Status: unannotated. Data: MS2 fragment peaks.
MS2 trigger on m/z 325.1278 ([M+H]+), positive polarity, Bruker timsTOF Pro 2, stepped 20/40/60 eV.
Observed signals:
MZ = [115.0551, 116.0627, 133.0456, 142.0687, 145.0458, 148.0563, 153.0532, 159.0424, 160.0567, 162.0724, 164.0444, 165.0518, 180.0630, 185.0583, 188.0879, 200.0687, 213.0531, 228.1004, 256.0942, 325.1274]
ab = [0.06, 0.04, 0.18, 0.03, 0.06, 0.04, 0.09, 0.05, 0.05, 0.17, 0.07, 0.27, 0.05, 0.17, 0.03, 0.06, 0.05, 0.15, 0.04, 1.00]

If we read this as [M+H]+, the neutral should be 325.1278 - 1.0073 = 324.1205 Da.
Mass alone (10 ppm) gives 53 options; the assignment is C15H15F3N4O, error +2.2 ppm, RDBE 9.
Given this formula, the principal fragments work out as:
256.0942 C13H13F3NO+, loss of C2H3N3
228.1004 C12H13F3N+, loss of C3H3N3O
213.0531 C11H8F3O+, loss of C4H8N4
200.0687 C10H9F3N+, loss of C5H7N3O
185.0583 C10H8F3+, loss of C5H8N4O
159.0424 C8H6F3+, loss of C7H10N4O
Substructure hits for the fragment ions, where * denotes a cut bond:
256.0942 *C(C)C(=O)NC1CC1c1ccccc1C(F)(F)F
200.0687 *NC1CC1c1ccccc1C(F)(F)F
185.0583 *C1CC1c1ccccc1C(F)(F)F
159.0424 *C(*)c1ccccc1C(F)(F)F
Output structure FC(F)(F)c1ccccc1C1CC1NC(=O)C(C)n1cncn1, formula C15H15F3N4O.
